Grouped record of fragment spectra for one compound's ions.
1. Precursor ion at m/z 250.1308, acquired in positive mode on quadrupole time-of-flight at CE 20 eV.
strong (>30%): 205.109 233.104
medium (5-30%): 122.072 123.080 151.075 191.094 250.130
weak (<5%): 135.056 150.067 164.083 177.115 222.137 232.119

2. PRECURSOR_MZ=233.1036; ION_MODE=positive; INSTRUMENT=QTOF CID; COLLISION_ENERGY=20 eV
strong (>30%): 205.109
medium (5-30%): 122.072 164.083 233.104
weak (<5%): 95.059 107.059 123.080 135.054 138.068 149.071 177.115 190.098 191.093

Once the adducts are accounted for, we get 249.1235 from 250.1308 as [M+H]+; 249.1229 from 233.1036 as [M+H-NH3]+.
- Composition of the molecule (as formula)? C11H15N5O2
- Formula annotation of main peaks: from the [M+H]+ precursor, 233.104 C11H13N4O2+, 205.109 C10H13N4O+, 191.094 C9H11N4O+, 122.072 C6H8N3+
- Structure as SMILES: CNc1nc(C)cc(C(=O)NC2(C(N)=O)CC2)n1
- Common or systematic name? N-(1-carbamoylcyclopropyl)-6-methyl-2-(methylamino)pyrimidine-4-carboxamide
